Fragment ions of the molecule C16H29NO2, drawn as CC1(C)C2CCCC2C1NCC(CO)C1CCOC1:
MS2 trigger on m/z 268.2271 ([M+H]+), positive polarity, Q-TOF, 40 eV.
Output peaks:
intense, >30%: 81.0707, 123.1174. moderate, 5-30%: 79.0549, 67.0549, 95.0861, 146.1180, 69.0706. faint, <5%: 128.1073, 77.0397, 93.0705.
CCS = 164.1
